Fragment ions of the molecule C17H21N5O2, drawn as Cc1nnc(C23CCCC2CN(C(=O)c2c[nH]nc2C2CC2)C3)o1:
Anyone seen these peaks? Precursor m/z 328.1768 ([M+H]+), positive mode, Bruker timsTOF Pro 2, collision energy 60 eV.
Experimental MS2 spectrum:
pk 80.050 1.00
pk 107.061 0.93 = C6H7N2+
pk 165.103 0.28 = C9H13N2O+
pk 135.056 0.25 = C7H7N2O+
pk 151.088 0.16 = C8H11N2O+
pk 110.097 0.09 = C7H12N+
pk 194.130 0.08 = C10H16N3O+
pk 81.071 0.07 = C6H9+
pk 109.065 0.06
pk 111.056 0.06 = C5H7N2O+
pk 108.045 0.05 = C6H6NO+
pk 92.037 0.05 = C5H4N2+
pk 90.035 0.04 = C6H4N+
pk 79.055 0.04 = C6H7+
pk 152.119 0.04 = C8H14N3+
pk 81.045 0.03 = C4H5N2+
pk 77.039 0.03
pk 85.040 0.03 = C3H5N2O+
pk 123.093 0.03 = C7H11N2+
pk 78.034 0.02 = C5H4N+
Collision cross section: 177.1
